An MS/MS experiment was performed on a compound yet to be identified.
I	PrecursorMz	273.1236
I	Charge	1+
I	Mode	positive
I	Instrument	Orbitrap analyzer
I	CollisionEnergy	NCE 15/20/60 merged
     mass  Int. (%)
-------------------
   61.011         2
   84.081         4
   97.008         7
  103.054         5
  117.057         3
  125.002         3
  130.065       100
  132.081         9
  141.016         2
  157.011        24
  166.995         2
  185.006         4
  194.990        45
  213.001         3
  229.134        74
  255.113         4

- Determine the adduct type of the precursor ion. [M+H]+
- What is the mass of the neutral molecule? 272.1161
- Which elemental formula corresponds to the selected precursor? C15H17N2O3+
- Major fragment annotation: 229.134 C14H17N2O+; 132.081 C9H10N+; 130.065 C9H8N+
- Fragment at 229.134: C14H17N2O+
- Observed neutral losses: CO2 (carbon dioxide) to 229.134
- Substructure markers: 130.065 = indolylmethyl (quinolinium)
- Which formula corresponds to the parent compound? C15H16N2O3
- rdbe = 9
- What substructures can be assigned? carboxylic acid, amide, benzene ring, indole, pyrrolidine
- Structure, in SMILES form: O=C(O)c1cn(CC(=O)N2CCCC2)c2ccccc12
